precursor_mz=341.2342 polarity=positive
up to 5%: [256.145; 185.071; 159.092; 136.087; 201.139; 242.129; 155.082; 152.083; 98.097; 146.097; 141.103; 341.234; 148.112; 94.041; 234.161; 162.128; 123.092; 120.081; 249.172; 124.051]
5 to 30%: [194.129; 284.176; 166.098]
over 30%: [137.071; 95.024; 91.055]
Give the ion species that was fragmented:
[M+H]+
Formula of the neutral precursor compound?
C20H28N4O
Fragment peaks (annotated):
284.176 C17H22N3O+; 194.129 C10H16N3O+; 166.098 C8H12N3O+; 159.092 C10H11N2+; 137.071 C7H9N2O+; 136.087 C7H10N3+; 95.024 C4H3N2O+; 91.055 C7H7+
Key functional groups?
amide; tertiary amine; benzene ring; imidazole
Predicted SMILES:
c1ccccc1CN1CCCN(C(=O)c2cn(C(C)C)cn2)C(C)C1
Instrument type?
Bruker timsTOF Pro 2
CE:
40 eV
Collision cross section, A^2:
185.3
